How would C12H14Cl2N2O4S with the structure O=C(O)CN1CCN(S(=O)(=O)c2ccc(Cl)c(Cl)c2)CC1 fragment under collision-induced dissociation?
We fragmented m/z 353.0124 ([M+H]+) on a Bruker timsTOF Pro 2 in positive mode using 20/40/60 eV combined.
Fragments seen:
              m/z RelativeIntensity        assignment
=====================================================
         353.0130               100   C12H15Cl2N2O4S+
         307.0074                81   C11H13Cl2N2O2S+
         144.0898                 2        C6H12N2O2+
         102.0554                 3          C4H8NO2+
          99.0923                12          C5H11N2+
          97.0764                 7           C5H9N2+
